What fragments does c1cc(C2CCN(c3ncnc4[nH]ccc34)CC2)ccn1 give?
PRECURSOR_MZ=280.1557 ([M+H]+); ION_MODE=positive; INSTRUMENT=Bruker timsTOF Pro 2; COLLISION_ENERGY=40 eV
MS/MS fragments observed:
80.0495=0.274,
117.0578=0.124,
118.0404=0.208,
118.0656=0.110,
119.0478=0.084,
120.0812=1.000,
130.0655=0.151,
131.0723=0.126,
135.0666=0.171,
144.0813=0.144,
146.0966=0.517,
147.0668=0.854,
161.0822=0.433,
173.0828=0.207,
199.0974=0.203,
280.1564=0.396
